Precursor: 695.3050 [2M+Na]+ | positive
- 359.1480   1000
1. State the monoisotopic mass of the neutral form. 336.1586
2. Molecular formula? C19H20N4O2
3. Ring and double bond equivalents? 12
4. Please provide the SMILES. COCCN(Cc1ccccn1)C(=O)c1cc(-c2ccccc2)[nH]n1
5. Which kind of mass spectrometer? Bruker timsTOF Pro 2
6. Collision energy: 20/40/60 eV combined
7. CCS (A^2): 252.9
